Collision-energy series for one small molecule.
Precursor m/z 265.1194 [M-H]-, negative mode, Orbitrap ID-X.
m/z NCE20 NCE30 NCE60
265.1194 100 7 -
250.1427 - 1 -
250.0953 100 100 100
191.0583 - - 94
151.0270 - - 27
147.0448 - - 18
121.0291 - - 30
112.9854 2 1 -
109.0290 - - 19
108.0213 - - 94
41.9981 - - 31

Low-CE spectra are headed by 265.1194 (C13H17N2O4-); high-CE spectra are headed by 250.0953 (C12H14N2O4-).
Note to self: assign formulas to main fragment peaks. 250.0953 C12H14N2O4-; 191.0583 C10H9NO3-; 151.0270 C7H5NO3-; 147.0448 C9H7O2-; 121.0291 C7H5O2-; 109.0290 C6H5O2-; 108.0213 C6H4O2-; 41.9981 CNO-
Write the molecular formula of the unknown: C13H18N2O4
Compound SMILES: C1NCCOC1CNC(=O)c1cc(OC)ccc1O
What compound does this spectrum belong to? 2-hydroxy-5-methoxy-N-[(morpholin-2-yl)methyl]benzamide
